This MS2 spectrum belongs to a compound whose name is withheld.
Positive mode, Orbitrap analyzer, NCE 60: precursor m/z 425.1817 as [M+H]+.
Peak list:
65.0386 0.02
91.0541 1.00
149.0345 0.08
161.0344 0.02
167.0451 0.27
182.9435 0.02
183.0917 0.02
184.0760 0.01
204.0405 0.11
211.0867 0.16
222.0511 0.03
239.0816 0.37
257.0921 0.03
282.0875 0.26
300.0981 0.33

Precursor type [M+H]+; M(neutral) = 425.1817 - 1.0073 = 424.1744 Da.
Within 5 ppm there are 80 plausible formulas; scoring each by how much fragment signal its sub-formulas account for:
C20H26F2N4O2S -0.1 ppm, 99%
C22H24N4O5 -0.6 ppm, 99%
C21H30FN2O2PS -1.3 ppm, 99%
Result: C22H24N4O5 (-0.6 ppm, RDBE 13). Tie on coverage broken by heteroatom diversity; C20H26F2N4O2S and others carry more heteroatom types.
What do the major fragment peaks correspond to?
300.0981 C15H14N3O4+, loss of C7H11NO
282.0875 C15H12N3O3+, loss of C7H13NO2
239.0816 C14H11N2O2+, loss of C8H14N2O3
204.0405 C9H6N3O3+, loss of C13H19NO2
149.0345 C7H5N2O2+, loss of C15H20N2O3
91.0541 C7H7+, loss of C15H18N4O5; benzyl/tropylium
Explained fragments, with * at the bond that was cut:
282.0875 *C(=O)c1cn(C)c2c(=O)n(Cc3ccccc3)c(=O)[nH]c12
204.0405 *Cn1c(=O)[nH]c2c(C(*)=O)cn(C)c2c1=O
91.0541 *Cc1ccccc1
Conclusion: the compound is COC(=O)C1CCN(C(=O)c2cn(C)c3c(=O)n(Cc4ccccc4)c(=O)[nH]c23)CC1, formula C22H24N4O5.
